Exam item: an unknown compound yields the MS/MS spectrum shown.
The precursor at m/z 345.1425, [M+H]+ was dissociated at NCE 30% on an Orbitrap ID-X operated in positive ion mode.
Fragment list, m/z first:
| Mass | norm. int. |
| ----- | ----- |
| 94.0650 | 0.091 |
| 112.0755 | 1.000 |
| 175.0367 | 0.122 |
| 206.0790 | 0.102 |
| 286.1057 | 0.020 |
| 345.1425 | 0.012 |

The [M+H]+ assignment implies a neutral mass of 345.1425 - 1.0073 = 344.1352 Da.
Accurate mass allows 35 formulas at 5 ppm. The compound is C16H19F3N2O3 (+1.3 ppm, 7 rings plus double bonds).
Diagnostic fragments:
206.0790 C9H11F3NO+, loss of C7H9NO2
175.0367 C8H6F3O+, loss of C8H14N2O2
112.0755 C6H10NO+, loss of C10H10F3NO2
94.0650 C6H8N+, loss of C10H12F3NO3
Fragmentation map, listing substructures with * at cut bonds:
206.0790 *N(C)Cc1ccc(OC(F)(F)F)cc1
175.0367 *Cc1ccc(OC(F)(F)F)cc1
112.0755 *C1CC2OCCC2N1
This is rac-(3aR,5R,6aR)-N-methyl-N-{[4-(trifluoromethoxy)phenyl]methyl}-hexahydro-2H-furo[3,2-b]pyrrole-5-carboxamide (C16H19F3N2O3): CN(Cc1ccc(OC(F)(F)F)cc1)C(=O)C1CC2OCCC2N1
